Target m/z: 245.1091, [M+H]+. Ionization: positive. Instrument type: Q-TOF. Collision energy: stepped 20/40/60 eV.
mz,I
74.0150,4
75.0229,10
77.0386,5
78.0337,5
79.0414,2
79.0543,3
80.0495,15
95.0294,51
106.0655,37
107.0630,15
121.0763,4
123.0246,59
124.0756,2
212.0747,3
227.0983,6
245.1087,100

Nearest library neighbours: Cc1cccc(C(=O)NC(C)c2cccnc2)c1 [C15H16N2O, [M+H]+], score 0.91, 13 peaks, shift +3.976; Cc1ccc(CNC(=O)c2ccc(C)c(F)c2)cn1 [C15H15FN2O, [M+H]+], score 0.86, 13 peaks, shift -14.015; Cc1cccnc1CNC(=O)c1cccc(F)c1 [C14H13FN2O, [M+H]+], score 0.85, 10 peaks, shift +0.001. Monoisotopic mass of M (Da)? 244.1012. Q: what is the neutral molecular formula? C14H13FN2O. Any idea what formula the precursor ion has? C14H14FN2O+. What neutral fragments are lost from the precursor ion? H2O (water) to 227.0983. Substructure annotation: amide, benzene ring, pyridine, aryl fluoride. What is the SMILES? CC(NC(=O)c1ccc(F)cc1)c1cccnc1.
